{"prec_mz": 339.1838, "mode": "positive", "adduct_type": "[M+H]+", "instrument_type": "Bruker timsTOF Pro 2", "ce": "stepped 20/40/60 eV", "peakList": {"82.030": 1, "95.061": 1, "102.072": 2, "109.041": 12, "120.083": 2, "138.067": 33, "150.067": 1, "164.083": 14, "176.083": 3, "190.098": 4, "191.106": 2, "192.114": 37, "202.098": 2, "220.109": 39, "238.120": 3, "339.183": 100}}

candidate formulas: C15H28ClFN2O3 (-2.1 ppm), C16H23FN4O3 (+3.3 ppm), C24H22N2 (-5.2 ppm), C9H26N10S2 (-5.4 ppm); 37 CHNOPSFCl formulas within 10 ppm
formula: C16H23FN4O3
smiles: COc1ccnc(N2CCC(C(=O)N3CC(F)CC3CO)CC2)n1
name: [(2S,4S)-4-fluoro-1-[1-(4-methoxypyrimidin-2-yl)piperidine-4-carbonyl]pyrrolidin-2-yl]methanol
